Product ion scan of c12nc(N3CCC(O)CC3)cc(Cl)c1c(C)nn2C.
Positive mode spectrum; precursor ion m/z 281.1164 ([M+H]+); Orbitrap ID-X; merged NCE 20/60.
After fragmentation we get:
strong (>30%): 209.0588 [C9H10ClN4+] 281.1164 [C13H18ClN4O+]
medium (5-30%): 146.0712 [C8H8N3+] 191.0926
weak (<5%): 134.0712 173.0822 [C9H9N4+]
